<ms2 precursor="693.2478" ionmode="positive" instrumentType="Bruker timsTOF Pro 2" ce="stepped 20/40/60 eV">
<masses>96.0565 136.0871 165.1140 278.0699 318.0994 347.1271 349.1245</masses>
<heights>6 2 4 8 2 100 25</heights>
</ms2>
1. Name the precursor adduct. [2M+H]+
2. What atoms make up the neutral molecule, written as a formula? C17H19ClN4O2
3. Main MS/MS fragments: 347.1271 C17H20ClN4O2+; 278.0699 C13H13ClN3O2+; 165.1140 C8H13N4+; 96.0565 C4H6N3+
4. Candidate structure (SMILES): c1cc(C2CCCN2)nnc1NC(=O)Cc1c(Cl)cccc1OC
